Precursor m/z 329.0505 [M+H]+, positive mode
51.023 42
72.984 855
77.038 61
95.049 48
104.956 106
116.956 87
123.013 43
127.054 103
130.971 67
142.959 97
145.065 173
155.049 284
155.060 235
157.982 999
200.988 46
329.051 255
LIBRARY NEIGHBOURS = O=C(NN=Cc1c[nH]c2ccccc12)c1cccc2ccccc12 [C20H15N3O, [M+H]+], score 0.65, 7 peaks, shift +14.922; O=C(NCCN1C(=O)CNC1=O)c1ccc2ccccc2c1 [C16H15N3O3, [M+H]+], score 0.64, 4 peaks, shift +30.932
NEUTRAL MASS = 328.0437
CANDIDATE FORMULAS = C16H15Cl2FO2 (-0.3 ppm), C17H13ClN2OS (-1.5 ppm), C8H15F3O8S (-2.3 ppm), C18H8N4OS (+4.1 ppm); 51 CHNOPSFCl formulas within 5 ppm
FORMULA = C17H13ClN2OS
FRAGMENTS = 157.982 C6H5ClNS+; 155.049 C11H7O+; 142.959 C5H2ClNS+; 127.054 C10H7+; 116.956 C4H2ClS+
DIAGNOSTIC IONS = 77.038 = phenyl
SMILES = CC(=NNC(=O)c1cccc2ccccc12)c1ccc(Cl)s1
INSTRUMENT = Orbitrap ID-X, MSn scans merged into one pseudo-MS2
COLLISION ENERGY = NCE 20/30/40/60 merged
